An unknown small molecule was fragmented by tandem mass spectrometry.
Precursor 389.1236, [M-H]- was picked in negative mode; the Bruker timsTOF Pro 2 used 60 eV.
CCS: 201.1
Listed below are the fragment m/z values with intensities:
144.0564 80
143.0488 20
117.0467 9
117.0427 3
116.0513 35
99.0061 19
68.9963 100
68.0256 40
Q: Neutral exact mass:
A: 390.1304
Q: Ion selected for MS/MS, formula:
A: C19H16F3N4O2-
Q: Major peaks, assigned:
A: 144.0564 C8H6N3-, 99.0061 C2H2F3O-, 68.9963 CF3-, 68.0256 C2H2N3-
Q: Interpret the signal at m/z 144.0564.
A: C8H6N3-
Q: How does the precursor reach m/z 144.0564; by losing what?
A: C11H10F3NO2
Q: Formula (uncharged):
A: C19H17F3N4O2
Q: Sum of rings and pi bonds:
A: 12
Q: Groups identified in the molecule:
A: amide, benzene ring, trifluoromethyl
Q: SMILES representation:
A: c1cc(COCC(F)(F)F)ccc1CNC(=O)c1ccc(-n2cncn2)cc1
